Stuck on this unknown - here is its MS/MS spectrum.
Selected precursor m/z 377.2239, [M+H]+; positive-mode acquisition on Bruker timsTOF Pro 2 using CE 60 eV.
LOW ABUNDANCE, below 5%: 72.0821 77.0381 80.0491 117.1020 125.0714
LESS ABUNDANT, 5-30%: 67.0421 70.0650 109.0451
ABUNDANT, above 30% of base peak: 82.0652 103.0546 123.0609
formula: C21H29FN2O3
smiles: CC(CC(=O)N1CCC(O)(CNC(=O)CC2(C)CC2)C1)c1cccc(F)c1
